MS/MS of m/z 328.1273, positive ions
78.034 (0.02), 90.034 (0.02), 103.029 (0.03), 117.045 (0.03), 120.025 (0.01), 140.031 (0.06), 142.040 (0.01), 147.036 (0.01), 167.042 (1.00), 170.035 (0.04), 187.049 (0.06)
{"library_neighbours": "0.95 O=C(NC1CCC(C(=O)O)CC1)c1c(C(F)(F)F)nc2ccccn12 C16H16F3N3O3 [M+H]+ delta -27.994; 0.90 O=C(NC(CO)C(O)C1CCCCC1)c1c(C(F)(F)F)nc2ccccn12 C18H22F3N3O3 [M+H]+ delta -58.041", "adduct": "[M+H]+", "candidate_formulas": "C12H26ClN3OS2 (-1.7 ppm), C15H16F3N3O2 (+1.7 ppm), C12H17F4N3O3 (-1.8 ppm), C14H18FN3O5 (-9.2 ppm); 52 CHNOPSFCl formulas within 10 ppm", "formula": "C15H16F3N3O2", "smiles": "OC1CCC(NC(=O)c2c(C(F)(F)F)nc3ccccn23)CC1", "instrument": "Bruker timsTOF Pro 2", "collision_energy": "60 eV", "ccs": "173.1"}
